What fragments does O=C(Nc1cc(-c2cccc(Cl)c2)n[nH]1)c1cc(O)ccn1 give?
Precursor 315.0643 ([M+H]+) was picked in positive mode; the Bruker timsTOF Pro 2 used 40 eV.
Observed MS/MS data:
> 30 %: m/z 94.030 [C5H4NO+]; 297.054 [C15H10ClN4O+]
5–30 %: m/z 122.025 [C6H4NO2+]
≤ 5 %: m/z 76.020 [C5H2N+]; 112.041; 149.016; 194.049 [C9H9ClN3+]
Ion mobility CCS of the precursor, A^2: 176.9
